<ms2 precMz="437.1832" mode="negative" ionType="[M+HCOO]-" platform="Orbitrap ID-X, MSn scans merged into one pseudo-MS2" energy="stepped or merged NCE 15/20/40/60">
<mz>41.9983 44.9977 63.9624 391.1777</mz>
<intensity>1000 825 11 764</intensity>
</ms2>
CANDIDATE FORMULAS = C22H24N4O3 (+0.4 ppm), C17H27F3N4OS (-2.0 ppm), C11H27ClF2N8O3 (-3.2 ppm), C19H30F2O4S (+4.4 ppm); 49 CHNOPSFCl formulas within 5 ppm
FORMULA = C22H24N4O3
PRECURSOR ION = C23H25N4O5-
FRAGMENTS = 391.1777 C22H23N4O3-; 41.9983 CNO-
GROUPS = amide; urea; benzene ring
SMILES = CN(Cc1ccc(C(=O)NC2CC2)cc1)C(=O)c1cccc(N2CCNC2=O)c1
